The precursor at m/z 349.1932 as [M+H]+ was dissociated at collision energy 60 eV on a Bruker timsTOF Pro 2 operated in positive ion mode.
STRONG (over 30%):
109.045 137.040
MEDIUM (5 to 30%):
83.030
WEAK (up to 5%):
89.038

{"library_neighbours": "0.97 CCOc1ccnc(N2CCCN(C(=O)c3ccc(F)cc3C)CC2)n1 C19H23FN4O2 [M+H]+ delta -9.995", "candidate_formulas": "C14H29ClN6S (-1.1 ppm), C20H29O3P (+1.4 ppm), C19H25FN2O3 (+2.9 ppm), C19H28ClF3 (+7.9 ppm); 41 CHNOPSFCl formulas within 10 ppm", "formula": "C19H25FN2O3", "fragments": "137.040 C8H6FO+; 109.045 C7H6F+", "smiles": "C1CN(C(=O)c2cc(C)cc(F)c2)CCC1CC1OCCC1C(N)=O"}
